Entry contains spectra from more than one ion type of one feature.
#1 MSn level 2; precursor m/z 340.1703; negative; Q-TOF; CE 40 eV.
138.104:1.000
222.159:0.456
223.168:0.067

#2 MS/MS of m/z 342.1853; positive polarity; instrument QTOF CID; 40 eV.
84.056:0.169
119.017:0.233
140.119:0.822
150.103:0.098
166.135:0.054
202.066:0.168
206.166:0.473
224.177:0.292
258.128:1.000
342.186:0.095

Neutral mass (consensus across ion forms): 341.1776 from 340.1703 as [M-H]-; 341.1780 from 342.1853 as [M+H]+
{"formula": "C16H27N3O3S", "fragments": "from the [M-H]- precursor, 138.104 C7H12N3-", "smiles": "CC(C)CC(=O)Nc1cc(C(C)(C)C)nn1C1CCS(=O)(=O)C1"}
